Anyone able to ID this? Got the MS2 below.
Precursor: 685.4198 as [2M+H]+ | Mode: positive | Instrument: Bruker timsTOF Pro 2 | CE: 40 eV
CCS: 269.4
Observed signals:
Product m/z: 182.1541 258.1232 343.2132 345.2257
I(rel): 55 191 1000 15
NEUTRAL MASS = 342.2056
PRECURSOR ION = C38H53N8O4+
FORMULA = C19H26N4O2
SMILES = O=c1[nH]c(NCC2(N3CCCCC3)CCOCC2)nc2ccccc12
